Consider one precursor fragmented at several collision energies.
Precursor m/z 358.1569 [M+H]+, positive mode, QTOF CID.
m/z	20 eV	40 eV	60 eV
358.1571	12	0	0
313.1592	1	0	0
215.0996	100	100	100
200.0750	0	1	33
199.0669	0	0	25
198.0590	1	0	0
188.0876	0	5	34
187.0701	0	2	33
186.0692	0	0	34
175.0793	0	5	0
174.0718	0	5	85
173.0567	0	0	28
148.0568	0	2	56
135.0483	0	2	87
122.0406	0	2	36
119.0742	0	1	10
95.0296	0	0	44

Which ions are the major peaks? 215.0996 C13H12FN2+, 200.0750 C12H9FN2+, 199.0669 C12H8FN2+, 95.0296 C6H4F+. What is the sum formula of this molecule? C19H20FN3O3. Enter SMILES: O=C1CCC(C(=O)OCc2nn(-c3ccc(F)cc3)c3c2CCC3)CN1.
